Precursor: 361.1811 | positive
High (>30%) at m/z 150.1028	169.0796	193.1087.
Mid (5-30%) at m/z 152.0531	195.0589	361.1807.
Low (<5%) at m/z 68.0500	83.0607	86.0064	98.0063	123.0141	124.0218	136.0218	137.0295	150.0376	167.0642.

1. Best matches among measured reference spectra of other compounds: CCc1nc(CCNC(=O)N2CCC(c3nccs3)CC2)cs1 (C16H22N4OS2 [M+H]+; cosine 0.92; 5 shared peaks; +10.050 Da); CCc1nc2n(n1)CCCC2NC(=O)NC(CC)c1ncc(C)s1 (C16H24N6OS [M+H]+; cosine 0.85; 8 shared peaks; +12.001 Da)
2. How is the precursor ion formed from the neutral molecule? [M+H]+
3. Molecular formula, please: C17H24N6OS
4. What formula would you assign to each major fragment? 195.0589 C9H11N2OS+, 193.1087 C9H13N4O+, 169.0796 C8H13N2S+, 152.0531 C8H10NS+, 150.1028 C8H12N3+, 137.0295 C7H7NS+, 124.0218 C6H6NS+, 83.0607 C4H7N2+
5. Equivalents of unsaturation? 9
6. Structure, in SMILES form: CCc1nc2n(n1)CCCC2NC(=O)N1CCC(c2nccs2)CC1
7. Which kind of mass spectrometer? Bruker timsTOF Pro 2
8. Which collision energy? stepped 20/40/60 eV
9. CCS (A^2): 190.2
